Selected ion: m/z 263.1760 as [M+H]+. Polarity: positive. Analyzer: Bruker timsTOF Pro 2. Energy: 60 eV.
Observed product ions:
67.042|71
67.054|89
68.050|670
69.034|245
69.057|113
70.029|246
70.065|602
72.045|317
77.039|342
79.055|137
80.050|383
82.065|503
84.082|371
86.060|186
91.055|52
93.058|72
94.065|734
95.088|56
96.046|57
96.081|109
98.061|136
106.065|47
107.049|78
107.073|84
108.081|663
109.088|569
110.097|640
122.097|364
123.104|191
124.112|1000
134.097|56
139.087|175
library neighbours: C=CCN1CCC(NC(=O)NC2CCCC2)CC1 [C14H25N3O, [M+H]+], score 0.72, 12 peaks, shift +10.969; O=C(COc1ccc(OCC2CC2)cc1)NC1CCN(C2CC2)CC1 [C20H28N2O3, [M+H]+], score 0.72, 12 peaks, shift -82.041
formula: C15H22N2O2
precursor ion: C15H23N2O2+
fragments: 124.112 C8H14N+; 110.097 C7H12N+; 109.088 C7H11N+; 108.081 C7H10N+; 94.065 C6H8N+; 82.065 C5H8N+; 70.065 C4H8N+; 68.050 C4H6N+
diagnostic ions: 77.039 = phenyl; 70.065 = pyrrolinium (proline/pyrrolidine immonium)
smiles: CC(C)(CN1CCC(C(N)=O)C1)Oc1ccccc1
name: 1-(2-methyl-2-phenoxypropyl)pyrrolidine-3-carboxamide
